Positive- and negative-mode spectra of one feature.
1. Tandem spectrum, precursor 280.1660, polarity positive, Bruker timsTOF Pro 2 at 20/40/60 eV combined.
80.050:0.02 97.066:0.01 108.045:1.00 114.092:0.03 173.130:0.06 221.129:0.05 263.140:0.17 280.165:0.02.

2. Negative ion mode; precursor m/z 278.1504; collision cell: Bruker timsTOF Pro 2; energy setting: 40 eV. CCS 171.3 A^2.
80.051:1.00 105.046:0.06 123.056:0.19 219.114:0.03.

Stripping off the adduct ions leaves 279.1587 from 280.1660 as [M+H]+; 279.1577 from 278.1504 as [M-H]-.
{"formula": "C14H21N3O3", "fragments": "from the [M+H]+ precursor, 263.140 C14H19N2O3+, 221.129 C12H17N2O2+, 173.130 C8H17N2O2+, 114.092 C6H12NO+, 108.045 C6H6NO+", "smiles": "N(C(=O)c1cc[nH]c1C)C(CC(N)=O)C1CCOCC1"}
